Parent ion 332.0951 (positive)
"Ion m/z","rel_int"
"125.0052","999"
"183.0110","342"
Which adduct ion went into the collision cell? [M+H]+. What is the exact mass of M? 331.0878. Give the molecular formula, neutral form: C17H17NO4S. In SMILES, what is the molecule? Cc1ccc2c(c1)N(C(=O)COC(=O)c1ccc(C)s1)CCO2. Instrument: Orbitrap ID-X. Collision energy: 20% (normalized).
